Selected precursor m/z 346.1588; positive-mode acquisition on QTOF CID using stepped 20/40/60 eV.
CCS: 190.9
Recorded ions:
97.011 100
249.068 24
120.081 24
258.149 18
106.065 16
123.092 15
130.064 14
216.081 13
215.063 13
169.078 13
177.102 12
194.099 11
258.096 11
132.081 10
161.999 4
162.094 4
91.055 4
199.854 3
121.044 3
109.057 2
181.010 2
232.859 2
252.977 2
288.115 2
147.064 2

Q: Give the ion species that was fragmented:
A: [M+H]+
Q: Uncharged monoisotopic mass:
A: 345.1511
Q: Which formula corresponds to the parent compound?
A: C18H23N3O2S
Q: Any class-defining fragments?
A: 91.055 = benzyl/tropylium
Q: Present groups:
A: amide; urea; benzene ring; thiophene
Q: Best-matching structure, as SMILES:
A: CCN(Cc1cccs1)C(=O)NC(C)c1cccc(NC(C)=O)c1
